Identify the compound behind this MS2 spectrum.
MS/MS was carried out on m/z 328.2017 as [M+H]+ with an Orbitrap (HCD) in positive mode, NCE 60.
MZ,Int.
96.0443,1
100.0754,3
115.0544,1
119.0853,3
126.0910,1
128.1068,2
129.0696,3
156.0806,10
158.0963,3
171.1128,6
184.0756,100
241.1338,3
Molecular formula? C19H25N3O2. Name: 1-METHYL-N-[3-(MORPHOLIN-4-YL)PROPYL]-4-PHENYL-1H-PYRROLE-2-CARBOXAMIDE. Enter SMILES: Cn1cc(-c2ccccc2)cc1C(=O)NCCCN1CCOCC1.
